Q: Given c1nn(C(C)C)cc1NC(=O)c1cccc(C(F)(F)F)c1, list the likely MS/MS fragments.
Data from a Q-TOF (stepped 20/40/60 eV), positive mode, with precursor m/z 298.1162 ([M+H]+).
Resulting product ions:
s [over 30%]	173.0215 [C8H4F3O+]	256.0699 [C11H9F3N3O+]	145.0266 [C7H4F3+]	298.1167 [C14H15F3N3O+]
w [up to 5%]	236.0636 [C11H8F2N3O+]	95.0297	184.0370	238.0597 [C11H7F3N3+]
